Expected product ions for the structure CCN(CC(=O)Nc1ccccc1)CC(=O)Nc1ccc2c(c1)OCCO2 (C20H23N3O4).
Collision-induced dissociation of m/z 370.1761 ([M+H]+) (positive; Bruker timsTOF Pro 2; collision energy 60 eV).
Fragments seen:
[164.0712,100] [C9H10NO2+] / [137.0589,6] [C8H9O2+] / [136.0491,19] [C6H6N3O+]
[108.0445,8] [C6H6NO+] / [106.0653,81] [C7H8N+] / [93.0329,2] [C6H5O+]
[79.0543,5] [C6H7+] / [77.0384,7] [C6H5+]
CCS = 194.9
